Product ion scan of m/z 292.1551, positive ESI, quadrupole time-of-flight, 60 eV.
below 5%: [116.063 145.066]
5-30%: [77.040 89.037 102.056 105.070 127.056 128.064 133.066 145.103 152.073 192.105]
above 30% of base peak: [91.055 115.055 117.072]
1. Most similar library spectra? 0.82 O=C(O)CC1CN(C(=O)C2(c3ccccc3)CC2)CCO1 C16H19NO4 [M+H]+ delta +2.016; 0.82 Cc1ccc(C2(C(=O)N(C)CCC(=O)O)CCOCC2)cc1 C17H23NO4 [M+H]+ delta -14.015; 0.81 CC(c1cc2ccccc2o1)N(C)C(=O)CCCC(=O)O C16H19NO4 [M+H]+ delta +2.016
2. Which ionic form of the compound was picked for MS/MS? [M+H]+
3. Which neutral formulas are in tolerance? C9H18F5N5 (-1.4 ppm), C17H17N5 (-2.0 ppm), C16H21NO4 (+2.6 ppm), C16H22ClN3 (-8.2 ppm); 18 CHNOPSFCl formulas within 10 ppm
4. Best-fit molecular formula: C16H21NO4
5. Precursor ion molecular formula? C16H22NO4+
6. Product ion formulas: 152.073 C8H10NO2+, 128.064 C10H8+, 127.056 C10H7+, 117.072 C9H9+, 115.055 C9H7+, 105.070 C8H9+, 91.055 C7H7+, 77.040 C6H5+
7. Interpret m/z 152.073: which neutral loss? C8H12O2
8. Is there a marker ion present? 91.055 = benzyl/tropylium, 77.040 = phenyl
9. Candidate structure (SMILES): c1ccc(C2OCCCC2C(=O)N(CC)CC(=O)O)cc1
